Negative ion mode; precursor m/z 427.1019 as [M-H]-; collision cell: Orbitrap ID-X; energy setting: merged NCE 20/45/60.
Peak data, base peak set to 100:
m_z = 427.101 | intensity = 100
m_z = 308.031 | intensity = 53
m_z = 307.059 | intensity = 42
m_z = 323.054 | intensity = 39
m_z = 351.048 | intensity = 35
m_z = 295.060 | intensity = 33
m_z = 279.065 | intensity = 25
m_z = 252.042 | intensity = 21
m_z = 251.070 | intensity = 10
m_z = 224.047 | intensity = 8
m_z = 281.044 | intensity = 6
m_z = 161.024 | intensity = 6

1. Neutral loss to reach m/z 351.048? C3H8O2
2. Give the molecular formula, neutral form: C22H20O9
3. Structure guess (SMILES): CC(C)(O)CC(O)c1ccc(O)c2c(=O)c3c(O)c4c(cc3oc12)OC1OC=CC41O
